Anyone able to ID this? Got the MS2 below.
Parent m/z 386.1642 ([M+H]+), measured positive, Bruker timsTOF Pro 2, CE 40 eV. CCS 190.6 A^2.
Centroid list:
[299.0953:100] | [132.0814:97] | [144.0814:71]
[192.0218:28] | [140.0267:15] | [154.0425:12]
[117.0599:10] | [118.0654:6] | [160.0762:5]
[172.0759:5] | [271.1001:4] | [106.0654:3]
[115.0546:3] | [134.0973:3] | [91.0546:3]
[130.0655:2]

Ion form [M+H]+; neutral M computed as 386.1642 - 1.0073 = 385.1569.
Taking C21H24ClN3O2 from the 85 candidates at 10 ppm (+3.2 ppm error, RDBE 11).
Sub-formulas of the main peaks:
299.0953 C17H16ClN2O+, loss of morpholine (C4H9NO)
192.0218 C10H7ClNO+, loss of C11H18N2O
144.0814 C10H10N+, loss of C11H15ClN2O2
140.0267 C7H7ClN+, loss of C14H18N2O2
132.0814 C9H10N+, loss of C12H15ClN2O2
Bond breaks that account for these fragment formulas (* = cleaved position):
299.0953 *Cc1ccccc1NC1CCN(c2cccc(Cl)c2)C1=O
192.0218 *C1CCN(c2cccc(Cl)c2)C1=O
140.0267 *CN(*)c1cccc(Cl)c1
Answer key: 1-(3-chlorophenyl)-3-({2-[(morpholin-4-yl)methyl]phenyl}amino)pyrrolidin-2-one (C21H24ClN3O2); SMILES O=C1C(Nc2ccccc2CN2CCOCC2)CCN1c1cccc(Cl)c1
